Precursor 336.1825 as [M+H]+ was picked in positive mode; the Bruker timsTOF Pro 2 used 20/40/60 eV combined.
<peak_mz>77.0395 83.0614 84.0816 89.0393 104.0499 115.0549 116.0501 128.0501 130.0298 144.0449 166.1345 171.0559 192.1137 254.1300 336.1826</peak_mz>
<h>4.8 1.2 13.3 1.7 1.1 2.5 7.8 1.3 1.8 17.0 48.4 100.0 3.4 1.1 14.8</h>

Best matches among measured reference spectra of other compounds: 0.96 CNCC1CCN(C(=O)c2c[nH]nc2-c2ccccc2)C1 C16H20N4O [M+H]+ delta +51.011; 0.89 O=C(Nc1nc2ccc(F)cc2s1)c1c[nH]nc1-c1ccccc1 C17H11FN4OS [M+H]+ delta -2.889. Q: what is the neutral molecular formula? C19H21N5O. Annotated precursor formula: C19H22N5O+. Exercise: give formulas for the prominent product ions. 171.0559 C10H7N2O+; 166.1345 C9H16N3+; 116.0501 C8H6N+; 84.0816 C5H10N+; 77.0395 C6H5+. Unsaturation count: 12. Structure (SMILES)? Cc1cnn(C2CCN(C(=O)c3c[nH]nc3-c3ccccc3)CC2)c1.
